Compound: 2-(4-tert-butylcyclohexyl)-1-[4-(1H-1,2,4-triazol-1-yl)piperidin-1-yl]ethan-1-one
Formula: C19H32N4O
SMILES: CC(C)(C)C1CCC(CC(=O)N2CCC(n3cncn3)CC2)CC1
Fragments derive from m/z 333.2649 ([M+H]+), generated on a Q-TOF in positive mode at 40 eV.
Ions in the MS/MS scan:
msms:
- {x: 67.0545, y: 8}
- {x: 79.0545, y: 5}
- {x: 81.0700, y: 14}
- {x: 83.0854, y: 6}
- {x: 84.0809, y: 100}
- {x: 93.0703, y: 7}
- {x: 95.0859, y: 7}
- {x: 97.1015, y: 11}
- {x: 107.0860, y: 21}
- {x: 109.1014, y: 3}
- {x: 121.1017, y: 6}
- {x: 135.1169, y: 3}
- {x: 137.1329, y: 13}
- {x: 153.1142, y: 38}
- {x: 163.1489, y: 11}
- {x: 264.2327, y: 9}
CCS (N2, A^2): 193.1
